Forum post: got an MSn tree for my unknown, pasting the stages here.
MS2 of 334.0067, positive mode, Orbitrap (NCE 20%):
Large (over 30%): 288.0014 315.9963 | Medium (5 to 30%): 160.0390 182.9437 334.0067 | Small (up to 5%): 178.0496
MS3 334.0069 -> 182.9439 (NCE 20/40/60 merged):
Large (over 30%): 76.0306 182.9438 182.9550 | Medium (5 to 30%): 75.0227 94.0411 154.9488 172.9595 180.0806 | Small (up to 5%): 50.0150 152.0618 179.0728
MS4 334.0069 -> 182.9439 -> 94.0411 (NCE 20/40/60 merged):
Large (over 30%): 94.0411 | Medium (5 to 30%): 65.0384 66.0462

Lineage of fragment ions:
C15H13BrNO3+ -(C8H9NO2)-> C7H4BrO+
{"adduct": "[M+H]+", "formula": "C15H12BrNO3", "class": "Benzophenones", "smiles": "C(=O)(c1ccc(Br)cc1)c1cccc(CC(=O)O)c1N", "name": "Bromfenac"}
